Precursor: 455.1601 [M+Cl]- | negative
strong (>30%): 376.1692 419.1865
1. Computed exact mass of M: 420.1910
2. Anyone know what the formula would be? C22H24N6O3
3. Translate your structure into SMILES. COc1ccc(C2C(C(=O)NCc3nnnn3-c3ccccc3)CCC(=O)N2C)cc1
4. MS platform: Orbitrap ID-X
5. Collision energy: 20% (normalized)
